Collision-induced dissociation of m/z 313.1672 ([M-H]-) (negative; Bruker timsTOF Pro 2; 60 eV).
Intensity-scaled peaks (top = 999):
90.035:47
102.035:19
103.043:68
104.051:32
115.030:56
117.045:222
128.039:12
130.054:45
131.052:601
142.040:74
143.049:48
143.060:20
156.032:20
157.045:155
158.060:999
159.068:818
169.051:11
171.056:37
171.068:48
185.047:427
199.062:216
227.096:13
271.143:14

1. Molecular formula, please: C17H22N4O2
2. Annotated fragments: 185.047 C9H5N4O-; 159.068 C8H7N4-; 158.060 C10H8NO-
3. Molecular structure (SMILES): CCC1CC(CC(=O)Nc2cccc(-c3nnc[nH]3)c2)CCO1
